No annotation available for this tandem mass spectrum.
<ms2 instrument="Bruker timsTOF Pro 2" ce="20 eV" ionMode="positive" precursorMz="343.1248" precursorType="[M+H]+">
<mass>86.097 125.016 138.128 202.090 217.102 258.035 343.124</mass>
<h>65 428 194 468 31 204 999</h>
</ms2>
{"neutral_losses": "C5H11N (piperidine) to 258.035", "formula": "C16H23ClN2O2S", "smiles": "O=S1(=O)CC(NCc2ccc(Cl)cc2)C(N2CCCCC2)C1", "name": "3-{[(4-chlorophenyl)methyl]amino}-4-(piperidin-1-yl)-1lambda6-thiolane-1,1-dione"}
